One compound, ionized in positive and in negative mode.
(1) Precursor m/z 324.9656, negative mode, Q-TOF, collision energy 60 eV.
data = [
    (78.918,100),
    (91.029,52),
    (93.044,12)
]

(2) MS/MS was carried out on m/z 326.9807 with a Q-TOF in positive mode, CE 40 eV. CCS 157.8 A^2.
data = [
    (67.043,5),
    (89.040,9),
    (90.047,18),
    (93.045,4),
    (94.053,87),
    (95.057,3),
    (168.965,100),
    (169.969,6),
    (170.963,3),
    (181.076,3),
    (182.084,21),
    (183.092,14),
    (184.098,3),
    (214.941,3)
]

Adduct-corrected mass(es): 325.9729 from 324.9656 as [M-H]-; 325.9734 from 326.9807 as [M+H]+.
{"formula": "C12H11BrN2O2S", "fragments": "from the [M-H]- precursor, 93.044 C5H5N2-; 91.029 C5H3N2-; 78.918 Br-", "smiles": "S(=O)(=O)(Nc1ccccn1)c1cccc(C)c1Br"}
